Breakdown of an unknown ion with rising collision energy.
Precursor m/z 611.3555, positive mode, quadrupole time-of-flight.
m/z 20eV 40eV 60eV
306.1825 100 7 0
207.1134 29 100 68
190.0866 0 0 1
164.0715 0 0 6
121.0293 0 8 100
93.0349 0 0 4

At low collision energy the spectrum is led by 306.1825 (C16H24N3O3+); at high energy, 121.0293 (C7H5O2+) takes over.
1. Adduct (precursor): [2M+H]+
2. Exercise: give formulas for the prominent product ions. 306.1825 C16H24N3O3+; 207.1134 C11H15N2O2+; 121.0293 C7H5O2+
3. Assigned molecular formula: C16H23N3O3
4. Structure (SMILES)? CCC(C)NC(=O)N1CCN(C(=O)c2cccc(O)c2)CC1
